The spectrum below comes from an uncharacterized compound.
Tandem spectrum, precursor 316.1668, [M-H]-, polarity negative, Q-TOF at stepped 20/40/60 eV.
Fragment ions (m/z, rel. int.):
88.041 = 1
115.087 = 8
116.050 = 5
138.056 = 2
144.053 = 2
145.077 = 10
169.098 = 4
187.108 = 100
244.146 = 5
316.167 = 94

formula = C17H23N3O3
smiles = COCC(=O)NC(C(=O)NCc1cc2ccccc2[nH]1)C(C)C
